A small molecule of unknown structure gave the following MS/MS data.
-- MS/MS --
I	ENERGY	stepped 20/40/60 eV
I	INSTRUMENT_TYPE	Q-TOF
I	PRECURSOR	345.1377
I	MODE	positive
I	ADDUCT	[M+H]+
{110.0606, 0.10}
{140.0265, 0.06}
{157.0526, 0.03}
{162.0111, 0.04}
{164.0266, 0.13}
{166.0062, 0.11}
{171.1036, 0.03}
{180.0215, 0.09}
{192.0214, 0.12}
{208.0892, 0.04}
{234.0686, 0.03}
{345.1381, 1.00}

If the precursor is [M+H]+, then M = 345.1377 - 1.0073 = 344.1304 Da.
Formula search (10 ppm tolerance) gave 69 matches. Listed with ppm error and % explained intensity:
C19H21ClN2O2 +3.7 ppm, 100%
C18H21N2O3P +4.2 ppm, 100%
C17H17FN4O3 +5.7 ppm, 100%
Fragment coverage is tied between C19H21ClN2O2 and C18H21N2O3P; the assignment is C19H21ClN2O2 (+3.7 ppm, RDBE 10).
Fragments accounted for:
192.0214 C10H7ClNO+, loss of C9H15NO
180.0215 C9H7ClNO+, loss of C10H15NO
166.0062 C8H5ClNO+, loss of C11H17NO
164.0266 C9H7ClN+, loss of C10H15NO2
110.0606 C6H8NO+, loss of C13H14ClNO
What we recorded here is 1-{7'-chloro-1',2'-dihydrospiro[cyclopentane-1,3'-indol]-1'-yl}-2-(3,5-dimethyl-1,2-oxazol-4-yl)ethan-1-one, with formula C19H21ClN2O2 and SMILES Cc1noc(C)c1CC(=O)N1CC2(CCCC2)c2cccc(Cl)c21.
